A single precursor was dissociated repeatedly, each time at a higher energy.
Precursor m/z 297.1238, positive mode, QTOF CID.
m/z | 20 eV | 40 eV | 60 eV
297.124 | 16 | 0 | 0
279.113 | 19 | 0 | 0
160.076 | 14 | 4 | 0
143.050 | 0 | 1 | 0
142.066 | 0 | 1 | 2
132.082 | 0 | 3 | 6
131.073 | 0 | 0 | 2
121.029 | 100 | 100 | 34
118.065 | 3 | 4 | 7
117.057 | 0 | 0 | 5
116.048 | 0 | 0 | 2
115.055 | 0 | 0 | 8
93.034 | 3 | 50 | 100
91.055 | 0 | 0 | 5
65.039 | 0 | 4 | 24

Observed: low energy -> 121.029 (C7H5O2+) base peak; high energy -> 93.034 (C6H5O+) base peak.
ADDUCT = [M+H]+
FRAGMENTS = 279.113 C17H15N2O2+, 160.076 C10H10NO+, 121.029 C7H5O2+, 93.034 C6H5O+, 65.039 C5H5+
FORMULA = C17H16N2O3
SMILES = O=C(NCC1CC(=O)Nc2ccccc21)c1cccc(O)c1
